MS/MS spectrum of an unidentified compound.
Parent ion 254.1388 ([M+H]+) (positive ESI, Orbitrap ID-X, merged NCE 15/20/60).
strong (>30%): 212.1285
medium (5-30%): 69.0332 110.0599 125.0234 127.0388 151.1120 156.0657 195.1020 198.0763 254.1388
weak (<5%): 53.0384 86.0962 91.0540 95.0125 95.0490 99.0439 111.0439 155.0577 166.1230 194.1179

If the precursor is [M+H]+, then M = 254.1388 - 1.0073 = 253.1315 Da.
Tolerance 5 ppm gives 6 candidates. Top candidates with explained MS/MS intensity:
C13H19NO4 +0.5 ppm, 100%
C11H21F2NOS +1.3 ppm, 85%
C8H20ClN5O2 +3.8 ppm, 11%
C7H20N5O3P +4.5 ppm, 71%
m/z 111.0439: C6H7O2+ (C13H19NO4); unassigned (C11H21F2NOS).
The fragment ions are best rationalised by C13H19NO4 (delta +0.5 ppm, RDBE 5).
Key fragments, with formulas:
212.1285 C11H18NO3+, loss of ketene (C2H2O)
198.0763 C9H12NO4+, loss of C4H8
195.1020 C11H15O3+, loss of C2H5NO
156.0657 C7H10NO3+, loss of C6H10O
127.0388 C6H7O3+, loss of C7H13NO
125.0234 C6H5O3+, loss of C7H15NO
69.0332 C4H5O+, loss of C9H15NO3
Our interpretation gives Campyrone A (C13H19NO4): CCC(C)C(NC(C)=O)c1cc(OC)cc(=O)o1
Reported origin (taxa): Aspergillus niger
